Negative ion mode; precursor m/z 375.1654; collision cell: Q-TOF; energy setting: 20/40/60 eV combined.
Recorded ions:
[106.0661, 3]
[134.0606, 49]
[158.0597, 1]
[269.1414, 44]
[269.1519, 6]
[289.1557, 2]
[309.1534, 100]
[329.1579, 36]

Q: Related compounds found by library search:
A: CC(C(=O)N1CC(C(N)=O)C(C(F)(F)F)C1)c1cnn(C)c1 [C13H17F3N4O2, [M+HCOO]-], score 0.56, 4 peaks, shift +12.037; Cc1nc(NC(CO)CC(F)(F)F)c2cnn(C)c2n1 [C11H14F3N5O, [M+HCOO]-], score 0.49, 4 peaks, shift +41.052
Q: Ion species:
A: [M+HCOO]-
Q: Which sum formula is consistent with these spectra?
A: C15H21F3N4O
Q: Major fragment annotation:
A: 329.1579 C15H20F3N4O-, 309.1534 C15H19F2N4O-, 106.0661 C7H8N-
Q: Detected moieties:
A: amide; trifluoromethyl
Q: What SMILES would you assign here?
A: O=C(NCCc1nnc2n1CCC2)C1CCCCC1C(F)(F)F
